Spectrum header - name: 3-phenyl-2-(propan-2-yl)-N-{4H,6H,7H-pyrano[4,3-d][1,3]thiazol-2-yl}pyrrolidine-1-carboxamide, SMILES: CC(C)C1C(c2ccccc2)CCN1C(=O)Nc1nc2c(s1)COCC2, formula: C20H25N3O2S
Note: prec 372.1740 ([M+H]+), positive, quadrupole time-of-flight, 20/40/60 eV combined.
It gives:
MID [5–30 %]: m/z 117.0703 [C9H9+] 129.0702 [C10H9+] 143.0858 [C11H11+] 153.0121 [C6H5N2OS+] 157.0432 [C6H9N2OS+] 174.0920 [C11H12NO+] 190.1594 [C13H20N+] 216.1384 [C14H18NO+]
HIGH [> 30 %]: m/z 91.0545 [C7H7+] 171.1172 [C13H15+] 183.0226 [C7H7N2O2S+] 372.1745 [C20H26N3O2S+]
CCS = 194.9
